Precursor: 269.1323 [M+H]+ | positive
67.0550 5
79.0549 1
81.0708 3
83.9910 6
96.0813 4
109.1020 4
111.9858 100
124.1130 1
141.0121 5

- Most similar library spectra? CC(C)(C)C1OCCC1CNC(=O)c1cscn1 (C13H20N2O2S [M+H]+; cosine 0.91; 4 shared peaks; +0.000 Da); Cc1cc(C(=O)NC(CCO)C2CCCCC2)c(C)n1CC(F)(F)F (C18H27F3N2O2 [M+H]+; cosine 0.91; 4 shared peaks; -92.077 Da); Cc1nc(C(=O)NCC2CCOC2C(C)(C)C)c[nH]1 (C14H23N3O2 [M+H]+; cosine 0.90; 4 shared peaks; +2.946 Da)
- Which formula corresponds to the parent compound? C13H20N2O2S
- MS2 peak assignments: 141.0121 C5H5N2OS+; 111.9858 C4H2NOS+; 83.9910 C3H2NS+
- Functional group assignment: amide; methoxy; pyrrolidine; thiazole
- Molecular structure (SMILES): C1(CCC)(COC)CCCN1C(=O)c1cscn1
- MS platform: Bruker timsTOF Pro 2
- Which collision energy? 40 eV
- CCS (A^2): 158.7
